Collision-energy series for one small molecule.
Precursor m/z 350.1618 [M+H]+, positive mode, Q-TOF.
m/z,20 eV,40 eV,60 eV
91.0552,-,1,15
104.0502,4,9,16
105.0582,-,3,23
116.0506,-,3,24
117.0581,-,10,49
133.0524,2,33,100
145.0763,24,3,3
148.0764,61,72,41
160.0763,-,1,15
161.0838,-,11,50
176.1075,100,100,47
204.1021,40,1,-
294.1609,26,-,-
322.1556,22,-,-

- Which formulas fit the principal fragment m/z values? 204.1021 C12H14NO2+, 176.1075 C11H14NO+, 161.0838 C8H9N4+, 160.0763 C10H10NO+, 148.0764 C9H10NO+, 117.0581 C8H7N+, 116.0506 C8H6N+, 105.0582 C7H7N+
- Anyone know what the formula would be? C19H19N5O2
- Annotated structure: COc1ccc2c(c1)CCN2C(=O)C(C)n1nnc(-c2ccccc2)n1
